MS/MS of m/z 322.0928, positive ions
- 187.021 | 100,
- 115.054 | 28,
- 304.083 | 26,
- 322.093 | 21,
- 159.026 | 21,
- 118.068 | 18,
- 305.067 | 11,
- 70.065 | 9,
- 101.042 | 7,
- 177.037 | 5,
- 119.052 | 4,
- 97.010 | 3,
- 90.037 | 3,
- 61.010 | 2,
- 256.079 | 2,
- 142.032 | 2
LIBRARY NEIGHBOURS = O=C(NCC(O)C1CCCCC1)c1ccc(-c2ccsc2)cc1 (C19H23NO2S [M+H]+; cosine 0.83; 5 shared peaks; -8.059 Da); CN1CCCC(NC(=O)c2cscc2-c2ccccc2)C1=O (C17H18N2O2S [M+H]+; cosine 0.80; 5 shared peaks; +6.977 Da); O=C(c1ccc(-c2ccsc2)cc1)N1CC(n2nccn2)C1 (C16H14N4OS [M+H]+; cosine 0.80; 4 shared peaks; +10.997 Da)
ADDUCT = [M+H]+
CANDIDATE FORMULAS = C16H19NO2S2 (-0.6 ppm), C16H11N5O3 (-2.1 ppm), C15H15NO7 (+2.1 ppm), C9H16F4N3O3P (-3.2 ppm), C10H22Cl2FN3OS (+3.3 ppm); 31 CHNOPSFCl formulas within 5 ppm
FORMULA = C16H19NO2S2
FRAGMENTS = 305.067 C16H17O2S2+, 304.083 C16H18NOS2+, 187.021 C11H7OS+, 159.026 C10H7S+, 119.052 C5H11OS+, 118.068 C5H12NS+, 101.042 C5H9S+, 70.065 C4H8N+
NEUTRAL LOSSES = H3N (ammonia) to 305.067, H2O (water) to 304.083
NAME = N-[2-hydroxy-4-(methylsulfanyl)butyl]-4-(thiophen-3-yl)benzamide
SMILES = CSCCC(O)CNC(=O)c1ccc(-c2ccsc2)cc1
INSTRUMENT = Orbitrap ID-X
COLLISION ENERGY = stepped or merged NCE 15/20/30/60
